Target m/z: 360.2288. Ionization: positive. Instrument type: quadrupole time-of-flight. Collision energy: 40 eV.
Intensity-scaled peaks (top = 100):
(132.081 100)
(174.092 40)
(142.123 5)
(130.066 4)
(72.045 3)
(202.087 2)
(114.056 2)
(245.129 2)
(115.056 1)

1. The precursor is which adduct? [M+H]+
2. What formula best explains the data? C20H29N3O3
3. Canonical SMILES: CC(=O)N1Cc2ccccc2CC1C(=O)NCCN1CCOC(C)(C)C1
